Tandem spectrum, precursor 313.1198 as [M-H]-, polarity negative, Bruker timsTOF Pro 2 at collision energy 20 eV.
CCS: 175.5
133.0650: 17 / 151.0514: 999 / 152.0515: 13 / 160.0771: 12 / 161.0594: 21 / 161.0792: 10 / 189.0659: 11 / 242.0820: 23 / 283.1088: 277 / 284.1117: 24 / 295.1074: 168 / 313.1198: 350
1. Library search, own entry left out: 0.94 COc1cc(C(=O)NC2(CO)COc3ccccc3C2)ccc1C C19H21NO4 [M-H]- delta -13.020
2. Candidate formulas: C17H18N2O4 (+1.3 ppm), C15H20F2N2OS (+2.0 ppm), C17H21ClF2O (+6.9 ppm), C14H22N2O4S (-9.4 ppm); 48 CHNOPSFCl formulas within 10 ppm
3. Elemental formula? C17H18N2O4
4. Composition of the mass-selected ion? C17H17N2O4-
5. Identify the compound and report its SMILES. n1cccc(C(=O)NC2(CO)COc3ccccc3C2)c1OC
